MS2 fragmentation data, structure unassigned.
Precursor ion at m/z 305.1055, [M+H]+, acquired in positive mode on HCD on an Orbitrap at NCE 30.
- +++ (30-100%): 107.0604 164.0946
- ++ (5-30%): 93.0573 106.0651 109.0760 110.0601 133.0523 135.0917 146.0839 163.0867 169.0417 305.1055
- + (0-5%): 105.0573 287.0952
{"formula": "C16H17ClN2O2", "smiles": "Cc1cc(Cl)ccc1OC(C)C(=O)NCc1ccccn1"}
